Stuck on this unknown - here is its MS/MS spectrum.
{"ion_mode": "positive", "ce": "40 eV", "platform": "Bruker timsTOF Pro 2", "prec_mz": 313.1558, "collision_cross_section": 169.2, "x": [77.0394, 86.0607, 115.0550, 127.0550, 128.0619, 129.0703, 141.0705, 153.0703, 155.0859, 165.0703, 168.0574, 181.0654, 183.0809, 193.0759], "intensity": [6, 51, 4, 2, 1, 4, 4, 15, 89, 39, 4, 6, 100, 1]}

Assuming [M+H]+, subtracting the adduct gives 313.1558 - 1.0073 = 312.1485 Da for the neutral.
36 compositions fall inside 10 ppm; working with C18H20N2O3 (+3.6 ppm; RDBE 10).
Observed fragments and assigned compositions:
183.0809 C13H11O+, loss of C5H10N2O2
165.0703 C13H9+, loss of C5H12N2O3
155.0859 C12H11+, loss of C6H10N2O3
153.0703 C12H9+, loss of C6H12N2O3
86.0607 C4H8NO+, loss of C14H13NO2
Annotation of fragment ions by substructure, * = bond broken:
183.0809 *Cc1ccccc1Oc1ccccc1
86.0607 *C1COCCN1
With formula C18H20N2O3, the structure that explains the spectrum is O=C(NCc1ccccc1Oc1ccccc1)C1COCCN1.
